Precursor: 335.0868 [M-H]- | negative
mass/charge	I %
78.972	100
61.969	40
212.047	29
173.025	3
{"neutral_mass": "336.0944", "candidate_formulas": "C16H17FN2O3S (-0.9 ppm), C19H16N2O2S (+2.5 ppm), C12H16F3N4O2P (-6.6 ppm), C11H15ClF2N6O2 (+8.2 ppm); 94 CHNOPSFCl formulas within 10 ppm", "formula": "C16H17FN2O3S", "precursor_ion": "C16H16FN2O3S-", "groups": "amide; sulfonamide; benzene ring; piperidine; aryl fluoride", "smiles": "NS(=O)(=O)C1CCCN(C(=O)c2ccc(F)c3ccccc23)C1", "instrument": "Bruker timsTOF Pro 2", "collision_energy": "60 eV", "ccs": "195.2"}
